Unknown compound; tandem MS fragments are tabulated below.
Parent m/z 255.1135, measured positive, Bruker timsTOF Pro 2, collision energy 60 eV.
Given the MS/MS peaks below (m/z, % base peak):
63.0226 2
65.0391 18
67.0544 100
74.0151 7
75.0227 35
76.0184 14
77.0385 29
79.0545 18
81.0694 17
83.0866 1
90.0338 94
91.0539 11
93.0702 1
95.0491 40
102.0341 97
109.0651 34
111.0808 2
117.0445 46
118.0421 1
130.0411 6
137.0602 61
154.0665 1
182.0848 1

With [M+H]+ as the ion type, we get M = 255.1135 - 1.0073 = 254.1062.
Formula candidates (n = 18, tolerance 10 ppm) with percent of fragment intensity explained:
C12H15FN2O3 -1.8 ppm, 86%
C6H16FN6O2P +2.3 ppm, 70%
C15H14N2O2 +2.7 ppm, 87%
C8H11FN8O +8.8 ppm, 87%
Coverage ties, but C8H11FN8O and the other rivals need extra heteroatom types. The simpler C15H14N2O2 is right (+2.7 ppm; RDBE 10).
Product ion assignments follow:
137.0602 C8H9O2+, loss of C7H6N2
117.0445 C7H5N2+, loss of C8H10O2
102.0341 C7H4N+, loss of C8H11NO2
90.0338 C6H4N+, loss of C9H11NO2
67.0544 C5H7+, loss of C10H8N2O2
Fragment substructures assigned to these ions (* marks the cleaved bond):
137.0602 *C(=O)c1c(C)oc(C)c1C
117.0445 *Nc1cccc(C#N)c1
102.0341 *c1cccc(C#N)c1
90.0338 *Nc1cccc(*)c1
The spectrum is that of N-(3-cyanophenyl)-2,4,5-trimethylfuran-3-carboxamide, C15H14N2O2, SMILES C(=O)(Nc1cccc(C#N)c1)c1c(C)oc(C)c1C.
